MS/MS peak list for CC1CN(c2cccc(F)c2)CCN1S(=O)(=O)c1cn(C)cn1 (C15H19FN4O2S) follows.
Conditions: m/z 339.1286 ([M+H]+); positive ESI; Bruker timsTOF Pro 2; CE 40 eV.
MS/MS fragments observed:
- tall (30-100%): 138.072
- medium (5-30%): 70.066, 150.072, 152.088, 178.091, 193.114
- short (0-5%): 82.053, 83.061, 95.061, 122.041, 137.064, 188.049
